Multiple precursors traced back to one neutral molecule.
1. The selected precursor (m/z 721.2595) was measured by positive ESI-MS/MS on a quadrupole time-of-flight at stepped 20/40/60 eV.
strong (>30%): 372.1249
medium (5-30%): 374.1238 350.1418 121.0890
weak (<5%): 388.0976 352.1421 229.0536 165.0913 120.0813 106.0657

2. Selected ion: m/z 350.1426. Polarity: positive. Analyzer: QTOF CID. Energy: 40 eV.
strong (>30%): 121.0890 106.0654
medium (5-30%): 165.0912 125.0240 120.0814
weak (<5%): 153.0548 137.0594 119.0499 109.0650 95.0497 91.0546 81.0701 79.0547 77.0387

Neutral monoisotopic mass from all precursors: 349.1351 from 721.2595 as [2M+Na]+, 349.1353 from 350.1426 as [M+H]+.
formula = C18H23NO4S
fragments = from the [M+H]+ precursor, 165.0912 C10H13O2+; 121.0890 C8H11N+; 120.0814 C8H10N+; 109.0650 C7H9O+; 106.0654 C7H8N+
smiles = CCOc1ccc(S(=O)(=O)N(CC)c2ccccc2)cc1OCC
name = 3,4-diethoxy-N-ethyl-N-phenylbenzene-1-sulfonamide
